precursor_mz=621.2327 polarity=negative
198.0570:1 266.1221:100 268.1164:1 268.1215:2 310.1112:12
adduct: [2M-H]-
formula: C15H21NO4S
precursor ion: C30H41N2O8S2-
fragments: 310.1112 C15H20NO4S-, 266.1221 C14H20NO2S-
smiles: CC(C)c1ccc(S(=O)(=O)N2CCCC2CC(=O)O)cc1
name: 2-{1-[4-(propan-2-yl)benzenesulfonyl]pyrrolidin-2-yl}acetic acid
instrument: Bruker timsTOF Pro 2
collision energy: 40 eV
ccs: 250.3
